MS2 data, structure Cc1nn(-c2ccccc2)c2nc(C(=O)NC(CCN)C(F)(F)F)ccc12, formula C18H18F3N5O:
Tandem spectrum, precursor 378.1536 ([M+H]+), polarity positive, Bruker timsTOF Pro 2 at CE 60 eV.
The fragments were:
77.039 46
79.034 4
89.020 3
98.021 19
105.045 7
109.026 5
126.053 13
140.050 13
167.061 100
181.077 36
193.064 39
207.079 4
208.088 82
218.072 11
235.098 7
